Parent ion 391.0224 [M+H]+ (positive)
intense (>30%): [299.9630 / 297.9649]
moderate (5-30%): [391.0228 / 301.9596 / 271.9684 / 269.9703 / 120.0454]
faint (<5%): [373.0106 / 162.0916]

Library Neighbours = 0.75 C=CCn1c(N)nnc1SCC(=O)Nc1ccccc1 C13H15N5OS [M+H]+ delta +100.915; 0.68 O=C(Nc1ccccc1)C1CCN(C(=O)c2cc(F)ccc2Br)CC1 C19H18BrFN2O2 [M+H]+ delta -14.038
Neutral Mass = 390.0150
Formula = C16H15BrN4OS
Rdbe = 11
Name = 2-({6-bromo-3H-imidazo[4,5-b]pyridin-2-yl}sulfanyl)-N-phenylbutanamide
Smiles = CCC(Sc1nc2cc(Br)cnc2[nH]1)C(=O)Nc1ccccc1
Instrument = Bruker timsTOF Pro 2
Collision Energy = 20 eV
Ccs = 188.4
